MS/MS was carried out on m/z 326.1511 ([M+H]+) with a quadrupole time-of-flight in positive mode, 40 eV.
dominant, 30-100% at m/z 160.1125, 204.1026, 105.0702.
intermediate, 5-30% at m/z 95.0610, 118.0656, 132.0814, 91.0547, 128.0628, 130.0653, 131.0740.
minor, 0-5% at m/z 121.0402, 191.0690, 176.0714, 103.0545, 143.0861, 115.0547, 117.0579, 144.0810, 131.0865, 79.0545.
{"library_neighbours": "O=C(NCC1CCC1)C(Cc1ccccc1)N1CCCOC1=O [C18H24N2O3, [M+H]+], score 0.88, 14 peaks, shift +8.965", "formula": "C18H19N3O3", "fragments": "204.1026 C12H14NO2+, 160.1125 C11H14N+, 118.0656 C8H8N+, 105.0702 C8H9+, 95.0610 C5H7N2+", "groups": "amide; carbamate; benzene ring; pyridine", "name": "2-(2-oxo-1,3-oxazinan-3-yl)-3-phenyl-N-(pyridin-4-yl)propanamide", "smiles": "O=C(Nc1ccncc1)C(Cc1ccccc1)N1CCCOC1=O"}
